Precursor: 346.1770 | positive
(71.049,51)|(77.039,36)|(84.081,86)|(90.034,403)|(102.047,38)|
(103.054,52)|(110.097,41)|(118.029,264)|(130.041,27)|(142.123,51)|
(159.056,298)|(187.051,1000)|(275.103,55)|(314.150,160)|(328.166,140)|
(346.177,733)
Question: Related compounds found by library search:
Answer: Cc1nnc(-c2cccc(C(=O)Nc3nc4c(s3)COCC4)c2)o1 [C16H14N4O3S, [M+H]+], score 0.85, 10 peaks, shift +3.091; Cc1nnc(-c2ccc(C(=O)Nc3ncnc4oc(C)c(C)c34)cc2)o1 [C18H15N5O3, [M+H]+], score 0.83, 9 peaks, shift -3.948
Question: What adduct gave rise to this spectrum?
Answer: [M+H]+
Question: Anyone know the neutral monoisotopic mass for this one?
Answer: 345.1689
Question: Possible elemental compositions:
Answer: C19H19N7 (-1.4 ppm), C18H23N3O4 (+2.5 ppm), C18H24ClN5 (-6.7 ppm); 48 CHNOPSFCl formulas within 10 ppm
Question: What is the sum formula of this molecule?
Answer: C18H23N3O4
Question: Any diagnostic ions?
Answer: 77.039 = phenyl
Question: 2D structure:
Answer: COCC1CN(C(=O)c2cccc(-c3nnc(C)o3)c2)CC(C)(C)O1
Question: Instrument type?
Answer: Bruker timsTOF Pro 2
Question: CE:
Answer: 20/40/60 eV combined
Question: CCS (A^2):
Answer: 185.3
